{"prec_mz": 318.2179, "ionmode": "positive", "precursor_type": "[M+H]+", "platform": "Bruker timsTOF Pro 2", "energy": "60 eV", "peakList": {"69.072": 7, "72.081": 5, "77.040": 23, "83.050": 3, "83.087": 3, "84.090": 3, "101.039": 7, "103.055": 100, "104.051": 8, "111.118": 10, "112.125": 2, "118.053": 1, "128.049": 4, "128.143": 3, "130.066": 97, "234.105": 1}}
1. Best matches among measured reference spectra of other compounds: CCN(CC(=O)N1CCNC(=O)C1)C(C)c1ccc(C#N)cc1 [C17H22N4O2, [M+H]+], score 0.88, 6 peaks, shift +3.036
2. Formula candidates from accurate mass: C18H27N3O2 (+0.9 ppm), C8H25F2N9O2 (+2.2 ppm), C15H31N3O2S (-9.7 ppm); 12 CHNOPSFCl formulas within 10 ppm
3. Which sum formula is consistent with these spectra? C18H27N3O2
4. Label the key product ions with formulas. 130.066 C9H8N+, 103.055 C8H7+, 77.040 C6H5+
5. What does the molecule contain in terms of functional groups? alcohol; nitrile; urea; benzene ring
6. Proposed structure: CC(NC(=O)NCC(C)(C)C(O)C(C)C)c1cccc(C#N)c1
